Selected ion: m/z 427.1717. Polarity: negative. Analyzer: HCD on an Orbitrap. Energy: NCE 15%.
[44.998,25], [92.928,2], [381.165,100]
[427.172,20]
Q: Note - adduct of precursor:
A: [M+HCOO]-
Q: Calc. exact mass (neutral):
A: 382.1729
Q: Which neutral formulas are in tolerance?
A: C17H21F3N6O (+1.6 ppm), C11H23FN8O6 (+2.7 ppm), C17H29F2O5P (+3.7 ppm); 42 CHNOPSFCl formulas within 5 ppm
Q: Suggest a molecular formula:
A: C17H21F3N6O
Q: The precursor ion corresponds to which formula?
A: C18H22F3N6O3-
Q: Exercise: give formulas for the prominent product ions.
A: 381.165 C17H20F3N6O-
Q: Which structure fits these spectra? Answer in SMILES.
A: O=C(NCc1ccnc(-n2ccnc2)c1)NCC1CCN(CC(F)(F)F)C1
